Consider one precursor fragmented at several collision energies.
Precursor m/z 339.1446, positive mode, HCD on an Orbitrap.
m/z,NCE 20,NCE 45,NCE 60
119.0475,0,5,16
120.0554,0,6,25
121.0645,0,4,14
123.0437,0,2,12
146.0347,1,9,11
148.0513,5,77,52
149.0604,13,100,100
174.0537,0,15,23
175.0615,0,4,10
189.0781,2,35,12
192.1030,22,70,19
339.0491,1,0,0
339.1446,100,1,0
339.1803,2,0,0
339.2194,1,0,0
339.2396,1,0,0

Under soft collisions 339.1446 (C18H19N4O3+) leads; under hard collisions 149.0604 (C9H9O2+) leads.
Adduct: [M+H]+
Formula: C18H18N4O3
Smiles: CCN(Cc1ccc2c(c1)OCCO2)C(=O)c1cnc2nc[nH]c2c1
